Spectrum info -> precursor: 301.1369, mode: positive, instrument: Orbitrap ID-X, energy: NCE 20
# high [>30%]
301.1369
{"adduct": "[M+H]+", "neutral_mass": "300.1296", "formula": "C17H20N2OS", "groups": "amide, pyridine, thiophene", "smiles": "O=C(NC1CCCCCC1)c1ccc(-c2ccsc2)nc1"}
